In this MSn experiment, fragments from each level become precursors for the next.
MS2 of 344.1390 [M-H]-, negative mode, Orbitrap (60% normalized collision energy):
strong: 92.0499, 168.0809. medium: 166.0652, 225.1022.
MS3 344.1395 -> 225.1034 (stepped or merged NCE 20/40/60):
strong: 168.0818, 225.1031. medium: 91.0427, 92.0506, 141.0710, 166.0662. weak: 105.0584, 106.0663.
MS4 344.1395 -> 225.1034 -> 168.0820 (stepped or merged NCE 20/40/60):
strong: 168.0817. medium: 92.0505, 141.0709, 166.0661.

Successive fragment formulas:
C21H18N3O2- -(C7H5NO)-> C14H13N2O- -(C2H3NO)-> C12H10N-
Q: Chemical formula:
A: C21H19N3O2
Q: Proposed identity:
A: 3-[(anilinocarbonyl)amino]-N-methyl-N-phenylbenzamide
Q: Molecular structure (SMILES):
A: C(=O)(c1cccc(NC(=O)Nc2ccccc2)c1)N(C)c1ccccc1
